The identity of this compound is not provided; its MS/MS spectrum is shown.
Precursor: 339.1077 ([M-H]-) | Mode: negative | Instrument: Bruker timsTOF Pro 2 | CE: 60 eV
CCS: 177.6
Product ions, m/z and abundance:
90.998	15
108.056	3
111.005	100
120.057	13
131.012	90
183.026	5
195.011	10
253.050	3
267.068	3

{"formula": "C15H15F3N4O2", "smiles": "CN(CC1OCCC1c1ncn[nH]1)C(=O)c1ccc(F)c(F)c1F"}
